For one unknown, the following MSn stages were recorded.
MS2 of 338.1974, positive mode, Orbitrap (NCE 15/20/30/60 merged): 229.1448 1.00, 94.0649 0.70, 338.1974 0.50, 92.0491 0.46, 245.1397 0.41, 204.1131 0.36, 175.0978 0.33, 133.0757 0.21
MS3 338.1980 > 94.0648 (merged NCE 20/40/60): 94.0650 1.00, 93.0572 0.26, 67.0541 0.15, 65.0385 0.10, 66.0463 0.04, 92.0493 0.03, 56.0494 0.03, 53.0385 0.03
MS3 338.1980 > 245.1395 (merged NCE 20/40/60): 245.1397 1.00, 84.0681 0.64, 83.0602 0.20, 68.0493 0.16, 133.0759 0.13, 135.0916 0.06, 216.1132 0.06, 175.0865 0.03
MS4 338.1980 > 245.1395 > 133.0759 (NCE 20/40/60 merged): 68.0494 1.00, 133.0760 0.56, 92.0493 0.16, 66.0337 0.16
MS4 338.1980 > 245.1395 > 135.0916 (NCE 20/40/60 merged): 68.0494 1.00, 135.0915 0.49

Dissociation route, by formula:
C19H24N5O+ -(C13H16N4O)-> C6H8N+
C19H24N5O+ -(C6H7N)-> C13H17N4O+ -(C5H8N2O)-> C8H9N2+
C19H24N5O+ -(C6H7N)-> C13H17N4O+ -(C5H6N2O)-> C8H11N2+
1. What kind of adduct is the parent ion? [M+H]+
2. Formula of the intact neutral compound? C19H23N5O
3. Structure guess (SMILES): Cc1cc(C(=O)N2CCN(Cc3cccnc3)CC2)nc(C2CC2)n1
